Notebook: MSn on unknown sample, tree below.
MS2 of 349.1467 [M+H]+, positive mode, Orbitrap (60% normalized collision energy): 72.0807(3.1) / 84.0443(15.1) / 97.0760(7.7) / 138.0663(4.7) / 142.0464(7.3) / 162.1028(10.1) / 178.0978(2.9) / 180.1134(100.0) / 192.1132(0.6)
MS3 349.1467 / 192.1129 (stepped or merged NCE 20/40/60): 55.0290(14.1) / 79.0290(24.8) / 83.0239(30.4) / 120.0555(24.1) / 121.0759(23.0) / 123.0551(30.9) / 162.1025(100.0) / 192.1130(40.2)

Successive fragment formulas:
C17H19F2N4O2+, minus C7H5F2NO gives C10H14N3O+
Q: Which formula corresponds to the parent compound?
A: C17H18F2N4O2
Q: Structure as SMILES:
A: N1(c2nc(C)cc(OCC(=O)Nc3ccc(F)cc3F)n2)CCCC1
